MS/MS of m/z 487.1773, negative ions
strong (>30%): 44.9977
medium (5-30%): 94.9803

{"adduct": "[M+HCOO]-", "formula": "C21H26N6O3S", "smiles": "c1(OC)ccccc1S(=O)(=O)N1CCCN(c2ccc3nnc(C4CCC4)n3n2)CC1", "instrument": "Orbitrap ID-X", "collision_energy": "merged NCE 15/20/60"}
